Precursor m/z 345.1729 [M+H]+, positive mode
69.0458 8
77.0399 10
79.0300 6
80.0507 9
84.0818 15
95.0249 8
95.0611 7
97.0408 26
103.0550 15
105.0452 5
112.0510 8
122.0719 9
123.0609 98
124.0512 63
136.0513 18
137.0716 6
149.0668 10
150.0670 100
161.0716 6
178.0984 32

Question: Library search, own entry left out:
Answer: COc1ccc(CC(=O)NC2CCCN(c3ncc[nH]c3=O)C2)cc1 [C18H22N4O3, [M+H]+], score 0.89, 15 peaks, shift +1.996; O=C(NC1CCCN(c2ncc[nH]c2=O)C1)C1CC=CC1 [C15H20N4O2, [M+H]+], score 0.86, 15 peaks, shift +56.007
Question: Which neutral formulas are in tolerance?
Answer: C18H21FN4O2 (+2.2 ppm), C16H26FN2O3P (-2.6 ppm), C13H22ClFN8 (+4.7 ppm), C13H27F2N2O4P (-5.9 ppm); 54 CHNOPSFCl formulas within 10 ppm
Question: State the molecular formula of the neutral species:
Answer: C18H21FN4O2
Question: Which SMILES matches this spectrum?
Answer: c1(N2CCCC(NC(=O)Cc3cc(C)ccc3F)C2)ncc[nH]c1=O
Question: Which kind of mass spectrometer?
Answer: Bruker timsTOF Pro 2
Question: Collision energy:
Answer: 60 eV
Question: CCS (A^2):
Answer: 177.2
